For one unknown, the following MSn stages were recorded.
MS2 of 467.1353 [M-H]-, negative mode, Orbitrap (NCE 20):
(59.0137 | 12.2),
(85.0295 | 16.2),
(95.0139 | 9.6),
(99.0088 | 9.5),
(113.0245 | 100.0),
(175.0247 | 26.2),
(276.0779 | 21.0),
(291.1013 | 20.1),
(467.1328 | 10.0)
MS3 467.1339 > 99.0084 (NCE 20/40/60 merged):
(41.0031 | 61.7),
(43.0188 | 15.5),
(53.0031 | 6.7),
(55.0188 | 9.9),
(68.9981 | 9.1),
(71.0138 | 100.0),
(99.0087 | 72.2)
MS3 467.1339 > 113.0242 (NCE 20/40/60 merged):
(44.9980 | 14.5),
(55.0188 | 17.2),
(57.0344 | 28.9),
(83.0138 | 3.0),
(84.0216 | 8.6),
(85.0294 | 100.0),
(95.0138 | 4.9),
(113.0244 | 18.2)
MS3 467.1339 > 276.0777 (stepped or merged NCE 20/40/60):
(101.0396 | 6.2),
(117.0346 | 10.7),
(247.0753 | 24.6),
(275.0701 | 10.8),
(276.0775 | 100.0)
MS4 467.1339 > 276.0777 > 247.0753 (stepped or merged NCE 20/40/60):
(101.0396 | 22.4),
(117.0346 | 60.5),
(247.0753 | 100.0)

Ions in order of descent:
C25H23O9- -(C21H20O6)-> C4H3O3-
C25H23O9- -(C20H18O6)-> C5H5O3-
C25H23O9- -(C7H11O6)-> C18H12O3- -(CHO)-> C17H11O2-
FORMULA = C25H24O9
CLASS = Terphenyls
SMILES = COc1c(-c2ccccc2)cc(OC2OC(C(=O)O)C(O)C(O)C2O)c(-c2ccccc2)c1O
NAME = Echoside B
